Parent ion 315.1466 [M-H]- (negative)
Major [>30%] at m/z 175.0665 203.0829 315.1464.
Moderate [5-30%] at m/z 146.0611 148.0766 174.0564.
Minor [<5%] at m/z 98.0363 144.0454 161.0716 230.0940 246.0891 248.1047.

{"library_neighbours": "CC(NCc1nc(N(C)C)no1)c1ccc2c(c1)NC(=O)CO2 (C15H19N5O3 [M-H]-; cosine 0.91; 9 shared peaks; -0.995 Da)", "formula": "C16H20N4O3", "smiles": "CC(C)c1noc(CNC(C)c2ccc3c(c2)NC(=O)CO3)n1", "instrument": "Bruker timsTOF Pro 2", "collision_energy": "stepped 20/40/60 eV", "ccs": "182.3"}
